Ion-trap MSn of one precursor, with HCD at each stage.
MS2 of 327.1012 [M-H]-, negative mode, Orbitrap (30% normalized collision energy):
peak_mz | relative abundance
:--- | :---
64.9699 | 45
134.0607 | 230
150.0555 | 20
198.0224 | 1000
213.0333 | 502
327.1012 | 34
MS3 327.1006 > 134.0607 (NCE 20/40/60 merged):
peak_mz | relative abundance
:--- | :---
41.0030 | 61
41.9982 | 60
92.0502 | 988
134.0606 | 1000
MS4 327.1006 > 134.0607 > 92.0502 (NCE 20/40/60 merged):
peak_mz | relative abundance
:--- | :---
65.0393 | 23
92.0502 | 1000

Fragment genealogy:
C14H19N2O5S- -(C6H11NO4S)-> C8H8NO- -(C2H2O)-> C6H6N-
Formula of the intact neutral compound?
C14H20N2O5S
Compound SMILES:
S(=O)(=O)(NC(CC(C)C)C(=O)O)c1ccc(NC(C)=O)cc1
